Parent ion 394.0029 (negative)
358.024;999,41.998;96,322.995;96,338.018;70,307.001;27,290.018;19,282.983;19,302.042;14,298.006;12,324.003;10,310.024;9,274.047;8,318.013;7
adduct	[M+Cl]-
formula	C16H10ClF4NO2
class	Organoheterocyclic compounds > Indoles and derivatives > Indolines
smiles	COc1ccc(Cl)cc1C1(F)C(=O)Nc2cc(C(F)(F)F)ccc21
name	Flindokalner
instrument	Orbitrap ID-X, MSn scans merged into one pseudo-MS2
collision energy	stepped or merged NCE 15/20/40/60
